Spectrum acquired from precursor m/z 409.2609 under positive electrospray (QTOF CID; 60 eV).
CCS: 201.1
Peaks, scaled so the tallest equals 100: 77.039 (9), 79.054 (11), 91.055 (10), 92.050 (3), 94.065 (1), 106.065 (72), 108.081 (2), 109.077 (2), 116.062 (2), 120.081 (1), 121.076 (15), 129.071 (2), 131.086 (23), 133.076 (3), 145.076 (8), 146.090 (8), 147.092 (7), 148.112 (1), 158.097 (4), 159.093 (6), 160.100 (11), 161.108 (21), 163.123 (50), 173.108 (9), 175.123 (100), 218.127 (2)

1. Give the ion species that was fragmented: [M+H]+
2. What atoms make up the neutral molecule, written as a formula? C24H32N4O2
3. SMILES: Cc1ccc(CNC(=O)N2CCOC(CCc3ccccc3)C2)c(N2CCCC2)n1
